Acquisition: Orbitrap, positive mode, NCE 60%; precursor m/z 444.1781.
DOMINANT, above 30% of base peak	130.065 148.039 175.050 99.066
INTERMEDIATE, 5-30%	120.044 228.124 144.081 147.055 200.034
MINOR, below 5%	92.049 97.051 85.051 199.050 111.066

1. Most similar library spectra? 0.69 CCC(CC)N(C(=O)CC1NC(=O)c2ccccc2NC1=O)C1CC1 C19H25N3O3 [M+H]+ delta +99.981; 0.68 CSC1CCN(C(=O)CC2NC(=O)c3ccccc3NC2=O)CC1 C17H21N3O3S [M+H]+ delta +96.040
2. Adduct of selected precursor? [M+H]+
3. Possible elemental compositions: C23H21N7O3 (+0.5 ppm), C15H31ClFN7OS2 (+0.9 ppm), C18H30ClF3N3O2P (-1.8 ppm), C16H32ClFN5O2PS (+4.8 ppm); 86 CHNOPSFCl formulas within 5 ppm
4. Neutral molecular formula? C23H21N7O3
5. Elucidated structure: O=C(CC1NC(=O)c2ccccc2NC1=O)Nc1n[nH]c(CCc2c[nH]c3ccccc23)n1
